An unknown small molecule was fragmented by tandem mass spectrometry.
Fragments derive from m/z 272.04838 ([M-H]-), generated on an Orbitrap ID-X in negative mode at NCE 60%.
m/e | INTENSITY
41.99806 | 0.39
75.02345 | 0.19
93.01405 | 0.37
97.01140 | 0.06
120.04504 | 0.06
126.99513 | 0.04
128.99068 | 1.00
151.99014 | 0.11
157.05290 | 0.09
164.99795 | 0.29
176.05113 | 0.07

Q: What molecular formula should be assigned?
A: C12H13ClFNO3
Q: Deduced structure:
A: CC(C)C(NC(=O)c1cc(Cl)ccc1F)C(=O)O
